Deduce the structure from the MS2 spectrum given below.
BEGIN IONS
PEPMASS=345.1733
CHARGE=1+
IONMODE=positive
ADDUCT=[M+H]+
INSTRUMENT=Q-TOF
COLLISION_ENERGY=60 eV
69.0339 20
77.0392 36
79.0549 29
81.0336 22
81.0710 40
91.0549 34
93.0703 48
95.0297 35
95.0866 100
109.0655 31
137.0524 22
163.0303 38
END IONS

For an [M+H]+ ion, the uncharged species has mass 345.1733 - 1.0073 = 344.1660 Da.
52 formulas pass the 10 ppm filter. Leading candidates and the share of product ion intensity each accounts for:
C15H22F2N4O3 +0.1 ppm, 92%
C19H25N2O2P +1.9 ppm, 92%
C18H21FN4O2 +3.4 ppm, 100%
Best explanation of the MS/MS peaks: C18H21FN4O2 (+3.4 ppm, RDBE 10).
Peak-by-peak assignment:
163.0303 C8H4FN2O+, loss of C10H18N2O
137.0524 C7H6FN2+, loss of C11H16N2O2
95.0866 C7H11+, loss of C11H11FN4O2
95.0297 C6H4F+, loss of C12H18N4O2
93.0703 C7H9+, loss of C11H13FN4O2
81.0710 C6H9+, loss of C12H13FN4O2
81.0336 C5H5O+, loss of C13H17FN4O
Confirmed: CC(NC(=O)N1CC2C(C1)C2(C)C)c1nc(-c2cccc(F)c2)no1 (C18H21FN4O2).
